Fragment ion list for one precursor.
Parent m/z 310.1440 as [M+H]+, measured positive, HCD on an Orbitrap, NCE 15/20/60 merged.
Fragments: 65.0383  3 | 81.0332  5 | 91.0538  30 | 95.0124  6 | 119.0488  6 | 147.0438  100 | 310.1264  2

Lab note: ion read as [M+H]+, so M = 310.1440 - 1.0073 = 309.1367 Da.
16 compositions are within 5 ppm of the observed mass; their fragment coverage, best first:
C19H19NO3 +0.7 ppm, 100%
C16H20FNO4 -3.0 ppm, 100%
C14H20ClN5O +3.5 ppm, 100%
C13H20N5O2P +4.1 ppm, 100%
Candidate C19H19NO3 preferred (+0.7 ppm, RDBE 11); candidates such as C16H20FNO4 achieve the same coverage only with more heteroatom kinds.
Product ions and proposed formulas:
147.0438 C9H7O2+, loss of C10H13NO
119.0488 C8H7O+, loss of C11H13NO2
91.0538 C7H7+, loss of C12H13NO3; benzyl/tropylium
81.0332 C5H5O+, loss of C14H15NO2
65.0383 C5H5+, loss of C14H15NO3
Which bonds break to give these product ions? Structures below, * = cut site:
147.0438 *Cc1ccc(-c2ccoc2)o1
119.0488 *C(=O)C(*)c1ccccc1
91.0538 *C(*)c1ccccc1
81.0332 *Cc1ccc(*)o1
It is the C19H19NO3 compound drawn as o1ccc(-c2ccc(CNC(=O)C(CC)c3ccccc3)o2)c1.
